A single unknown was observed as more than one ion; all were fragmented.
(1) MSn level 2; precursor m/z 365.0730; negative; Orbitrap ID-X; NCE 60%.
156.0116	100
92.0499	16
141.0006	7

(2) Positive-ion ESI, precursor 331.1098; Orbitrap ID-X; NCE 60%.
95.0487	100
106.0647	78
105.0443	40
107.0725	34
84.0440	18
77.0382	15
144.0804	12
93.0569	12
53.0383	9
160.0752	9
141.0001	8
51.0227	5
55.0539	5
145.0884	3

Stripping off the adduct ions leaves 330.1036 from 365.0730 as [M+Cl]-, 330.1025 from 331.1098 as [M+H]+.
Formula	C17H18N2O3S
Fragments	from the [M+H]+ precursor, 144.0804 C10H10N+; 107.0725 C7H9N+; 106.0647 C7H8N+; 84.0440 C4H6NO+; 77.0382 C6H5+
Smiles	O=C1CC(CNS(=O)(=O)c2ccccc2)CN1c1ccccc1
